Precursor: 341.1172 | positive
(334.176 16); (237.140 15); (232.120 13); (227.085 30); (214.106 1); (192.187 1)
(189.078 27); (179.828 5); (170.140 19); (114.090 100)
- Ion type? [M+H]+
- What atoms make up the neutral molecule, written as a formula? C15H20N2O5S
- What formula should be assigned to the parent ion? C15H21N2O5S+
- Neutral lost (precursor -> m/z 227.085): C5H6O3
- Molecular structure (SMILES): Cc1ccc(NC(=O)C(C)(C)C(=O)O)cc1N1CCCS1(=O)=O
- MS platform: Bruker timsTOF Pro 2
- Energy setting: 20 eV
- Collision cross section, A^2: 191.8
